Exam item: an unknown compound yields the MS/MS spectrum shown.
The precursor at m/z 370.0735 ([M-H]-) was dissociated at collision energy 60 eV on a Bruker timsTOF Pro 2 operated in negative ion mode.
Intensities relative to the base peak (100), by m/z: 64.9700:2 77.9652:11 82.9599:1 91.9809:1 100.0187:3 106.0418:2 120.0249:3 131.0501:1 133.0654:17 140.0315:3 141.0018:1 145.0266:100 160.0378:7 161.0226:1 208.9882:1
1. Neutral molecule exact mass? 371.0803
2. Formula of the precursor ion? C17H15F3NO3S-
3. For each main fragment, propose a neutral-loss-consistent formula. 145.0266 C7H4F3-, 133.0654 C9H9O-, 77.9652 NO2S-
4. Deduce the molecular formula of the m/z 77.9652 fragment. NO2S-
5. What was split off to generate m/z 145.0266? C10H11NO3S
6. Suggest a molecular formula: C17H16F3NO3S
7. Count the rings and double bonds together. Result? 9
8. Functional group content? sulfonamide, benzene ring, trifluoromethyl
9. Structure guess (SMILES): O=S(=O)(NCC1CCOc2ccccc21)c1ccccc1C(F)(F)F
